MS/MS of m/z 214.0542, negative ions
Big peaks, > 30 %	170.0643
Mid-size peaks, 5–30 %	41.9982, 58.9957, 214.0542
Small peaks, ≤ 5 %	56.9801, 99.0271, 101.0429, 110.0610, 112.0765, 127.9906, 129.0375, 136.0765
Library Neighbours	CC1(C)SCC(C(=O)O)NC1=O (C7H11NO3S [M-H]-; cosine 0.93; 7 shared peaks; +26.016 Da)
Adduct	[M-H]-
Formula	C9H13NO3S
Fragments	170.0643 C8H12NOS-, 136.0765 C8H10NO-, 99.0271 C5H7S-, 58.9957 C2H3S-, 41.9982 CNO-
Diagnostic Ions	41.9982 = cyanate
Name	(8S)-10-OXO-6-THIA-9-AZASPIRO[4.5]DECANE-8-CARBOXYLIC ACID
Smiles	O=C(O)C1CSC2(CCCC2)C(=O)N1
Instrument	Orbitrap ID-X
Collision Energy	NCE 30%
